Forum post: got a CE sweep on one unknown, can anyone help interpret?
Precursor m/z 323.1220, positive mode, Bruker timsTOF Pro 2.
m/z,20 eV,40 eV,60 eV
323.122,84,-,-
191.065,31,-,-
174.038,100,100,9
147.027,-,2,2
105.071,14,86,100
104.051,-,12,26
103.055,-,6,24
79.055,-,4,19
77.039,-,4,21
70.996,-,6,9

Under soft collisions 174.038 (C10H8NS+) leads; under hard collisions 105.071 (C8H9+) leads.
Adduct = [M+H]+
Formula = C19H18N2OS
Smiles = CC(C(=O)NCc1csc(-c2ccccc2)n1)c1ccccc1
